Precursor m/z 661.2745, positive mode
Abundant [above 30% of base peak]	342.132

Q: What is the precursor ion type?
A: [2M+Na]+
Q: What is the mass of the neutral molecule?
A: 319.1420
Q: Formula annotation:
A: C17H21NO5
Q: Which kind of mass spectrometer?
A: Bruker timsTOF Pro 2
Q: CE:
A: 40 eV
Q: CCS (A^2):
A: 255.5
